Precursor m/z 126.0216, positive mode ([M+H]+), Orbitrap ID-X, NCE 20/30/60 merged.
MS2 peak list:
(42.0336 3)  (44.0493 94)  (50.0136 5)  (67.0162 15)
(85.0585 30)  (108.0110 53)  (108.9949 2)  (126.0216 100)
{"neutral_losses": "H2O (water) to 108.0110", "formula": "C2H7NO3S", "class": "Organosulfonic acids and derivatives", "smiles": "OS(=O)(=O)CCN", "name": "taurine"}
